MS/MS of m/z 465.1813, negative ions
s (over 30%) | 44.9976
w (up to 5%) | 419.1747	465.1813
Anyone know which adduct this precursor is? [M+HCOO]-. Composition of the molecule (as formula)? C20H28N4O4S. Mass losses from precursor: CH2O2 (formic acid from the adduct) to 419.1747. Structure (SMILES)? c1cc(CNC(=O)C2CCN(S(=O)(=O)c3cn(CC)cn3)CC2)ccc1OCC. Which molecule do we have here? N-[(4-ETHOXYPHENYL)METHYL]-1-[(1-ETHYL-1H-IMIDAZOL-4-YL)SULFONYL]PIPERIDINE-4-CARBOXAMIDE. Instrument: Orbitrap ID-X. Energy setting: 15% (normalized).
